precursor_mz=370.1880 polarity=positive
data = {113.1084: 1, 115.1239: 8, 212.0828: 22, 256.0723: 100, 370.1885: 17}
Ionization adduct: [M+H]+. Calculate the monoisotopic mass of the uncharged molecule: 369.1801. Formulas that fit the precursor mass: C19H23N5O3 (+1.7 ppm), C19H31NO2S2 (+3.0 ppm), C14H32ClN5S2 (+5.3 ppm); 52 CHNOPSFCl formulas within 10 ppm. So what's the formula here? C19H23N5O3. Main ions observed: 256.0723 C13H10N3O3+, 212.0828 C12H10N3O+, 115.1239 C6H15N2+. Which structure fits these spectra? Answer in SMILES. CCN1CCN(Cc2ccc(NC(=O)c3cnc(C(=O)O)cn3)cc2)CC1. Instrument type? Bruker timsTOF Pro 2. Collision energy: 20 eV. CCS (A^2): 202.9.
